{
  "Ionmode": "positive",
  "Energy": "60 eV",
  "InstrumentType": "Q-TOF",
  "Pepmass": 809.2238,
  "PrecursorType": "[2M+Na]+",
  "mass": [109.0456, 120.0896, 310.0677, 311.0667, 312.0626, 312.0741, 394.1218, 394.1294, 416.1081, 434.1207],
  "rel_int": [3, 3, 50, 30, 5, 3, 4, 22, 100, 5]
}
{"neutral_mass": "393.1181", "formula": "C18H23N3O3S2", "fragments": "310.0677 C13H16N3O2S2+", "smiles": "CCCCC(=O)Nc1nc(-c2ccc(S(=O)(=O)N3CCCC3)cc2)cs1"}
